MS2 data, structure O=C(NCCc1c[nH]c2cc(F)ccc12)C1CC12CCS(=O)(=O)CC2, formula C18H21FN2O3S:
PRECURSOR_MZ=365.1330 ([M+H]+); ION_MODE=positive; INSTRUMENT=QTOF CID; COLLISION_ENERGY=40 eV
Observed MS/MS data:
dominant [over 30%] at m/z 162.0720 [C10H9FN+].
intermediate [5 to 30%] at m/z 77.0395, 91.0550, 93.0705.
minor [up to 5%] at m/z 115.0550, 135.0613, 159.0481, 161.0644 [C7H13O2S+].
